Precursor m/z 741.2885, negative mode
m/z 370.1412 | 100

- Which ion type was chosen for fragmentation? [2M-H]-
- Best-fit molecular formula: C19H21N3O5
- Formula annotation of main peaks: 370.1412 C19H20N3O5-
- What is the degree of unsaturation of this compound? 11
- Instrument: Bruker timsTOF Pro 2
- CE: 20 eV
- CCS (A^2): 253.4
